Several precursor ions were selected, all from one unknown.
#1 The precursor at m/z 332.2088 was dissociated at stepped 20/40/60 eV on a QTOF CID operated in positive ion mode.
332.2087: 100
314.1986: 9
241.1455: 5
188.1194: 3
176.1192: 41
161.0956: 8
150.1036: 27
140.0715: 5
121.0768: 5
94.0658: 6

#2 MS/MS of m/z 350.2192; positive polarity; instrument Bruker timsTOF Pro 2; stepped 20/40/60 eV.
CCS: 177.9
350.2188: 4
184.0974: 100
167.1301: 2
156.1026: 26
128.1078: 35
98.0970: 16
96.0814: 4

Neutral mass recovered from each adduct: 349.2121 from 332.2088 as [M+H-H2O]+, 349.2119 from 350.2192 as [M+H]+.
Molecular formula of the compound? C17H27N5O3
Annotate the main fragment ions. from the [M+H]+ precursor, 184.0974 C9H14NO3+; 156.1026 C8H14NO2+; 128.1078 C7H14NO+; 98.0970 C6H12N+; 96.0814 C6H10N+
Output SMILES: COC1CCCCN(CC(=O)N2CCN(c3cnn(C)c3)CC2)C1=O
